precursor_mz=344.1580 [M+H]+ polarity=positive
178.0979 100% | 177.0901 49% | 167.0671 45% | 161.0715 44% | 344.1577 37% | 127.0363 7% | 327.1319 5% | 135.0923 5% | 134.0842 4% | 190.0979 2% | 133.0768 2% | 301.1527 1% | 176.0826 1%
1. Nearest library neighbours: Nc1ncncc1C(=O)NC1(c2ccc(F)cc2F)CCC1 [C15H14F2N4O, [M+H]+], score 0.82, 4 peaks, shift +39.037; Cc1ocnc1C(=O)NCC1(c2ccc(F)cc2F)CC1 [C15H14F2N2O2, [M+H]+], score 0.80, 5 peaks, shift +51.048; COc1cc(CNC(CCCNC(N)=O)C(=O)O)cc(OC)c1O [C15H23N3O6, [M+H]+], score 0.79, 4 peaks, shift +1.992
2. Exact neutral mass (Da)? 343.1496
3. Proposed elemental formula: C19H19F2N3O
4. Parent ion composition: C19H20F2N3O+
5. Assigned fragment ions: 178.0979 C9H12N3O+; 177.0901 C9H11N3O+; 167.0671 C10H9F2+; 161.0715 C9H9N2O+; 127.0363 C7H5F2+
6. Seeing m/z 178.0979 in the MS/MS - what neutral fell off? C10H8F2
7. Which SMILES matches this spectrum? NC(=O)N1CCc2ccc(NC3CC(c4cc(F)cc(F)c4)C3)cc21
8. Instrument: Bruker timsTOF Pro 2
9. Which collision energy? 20 eV
10. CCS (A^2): 187.8
